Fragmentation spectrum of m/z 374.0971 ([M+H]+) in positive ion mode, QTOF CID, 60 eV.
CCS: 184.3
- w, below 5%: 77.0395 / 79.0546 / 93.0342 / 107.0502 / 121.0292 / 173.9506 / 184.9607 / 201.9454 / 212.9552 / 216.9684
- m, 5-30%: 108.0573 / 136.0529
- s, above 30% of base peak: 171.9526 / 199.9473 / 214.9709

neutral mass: 373.0889
precursor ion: C16H25BrNO4+
fragments: 214.9709 C8H8BrO2+, 199.9473 C7H5BrO2+, 171.9526 C6H5BrO+, 108.0573 C7H8O+, 93.0342 C6H5O+
diagnostic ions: 107.0502 = hydroxybenzyl
formula: C16H24BrNO4
rdbe: 5
groups: alcohol; methoxy; secondary amine; benzene ring; aryl bromide
smiles: CCOc1c(Br)cc(CNCC2(O)CCOCC2)cc1OC
